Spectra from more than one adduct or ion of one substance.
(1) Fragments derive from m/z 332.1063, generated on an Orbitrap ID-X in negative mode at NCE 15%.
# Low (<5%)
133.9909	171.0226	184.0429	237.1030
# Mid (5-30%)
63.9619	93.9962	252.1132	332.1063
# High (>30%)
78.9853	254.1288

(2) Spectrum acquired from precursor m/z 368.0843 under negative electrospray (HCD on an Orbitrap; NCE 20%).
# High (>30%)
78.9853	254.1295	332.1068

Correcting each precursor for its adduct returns 333.1136 from 332.1063 as [M-H]-; 333.1149 from 368.0843 as [M+Cl]-.
{"formula": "C16H19N3O3S", "fragments": "from the [M+Cl]- precursor, 332.1068 C16H18N3O3S-; 254.1295 C15H16N3O-; 78.9853 CH3O2S-", "smiles": "Cc1ccc(N(CC(=O)NCc2ccncc2)S(C)(=O)=O)cc1"}
